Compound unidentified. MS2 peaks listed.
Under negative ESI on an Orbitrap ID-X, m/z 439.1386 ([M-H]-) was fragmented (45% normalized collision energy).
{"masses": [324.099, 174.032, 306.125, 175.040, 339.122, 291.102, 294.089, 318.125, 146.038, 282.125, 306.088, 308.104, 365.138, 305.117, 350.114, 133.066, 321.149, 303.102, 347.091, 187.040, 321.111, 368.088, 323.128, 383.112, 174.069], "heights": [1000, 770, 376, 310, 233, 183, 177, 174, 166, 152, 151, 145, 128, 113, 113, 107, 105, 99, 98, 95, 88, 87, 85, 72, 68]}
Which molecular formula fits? C24H24O8. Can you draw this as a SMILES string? CC=C(C)c1cc(OC)c(C)c2c1Oc1c(CO)c(O)cc(C(C)=CC(=O)O)c1C(=O)O2. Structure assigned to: Auranticin A. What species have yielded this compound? Pycnidiophora aurantiaca.
